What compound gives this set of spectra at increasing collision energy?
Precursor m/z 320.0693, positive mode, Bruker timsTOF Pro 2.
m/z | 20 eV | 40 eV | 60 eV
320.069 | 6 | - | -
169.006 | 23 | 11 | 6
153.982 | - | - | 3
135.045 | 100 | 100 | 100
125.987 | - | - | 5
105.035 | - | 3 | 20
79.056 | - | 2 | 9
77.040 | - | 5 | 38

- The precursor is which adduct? [M+H]+
- Which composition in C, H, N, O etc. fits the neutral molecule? C16H14ClNO4
- Translate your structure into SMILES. COc1cccc(Cl)c1C(=O)NCc1ccc2c(c1)OCO2
